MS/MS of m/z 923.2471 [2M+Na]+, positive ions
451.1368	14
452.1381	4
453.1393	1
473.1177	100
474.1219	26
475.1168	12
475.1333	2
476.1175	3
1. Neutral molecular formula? C21H26N2O5S2
2. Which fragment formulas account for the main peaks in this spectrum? 473.1177 C21H26N2NaO5S2+
3. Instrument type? Bruker timsTOF Pro 2
4. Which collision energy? 60 eV
5. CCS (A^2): 290.4
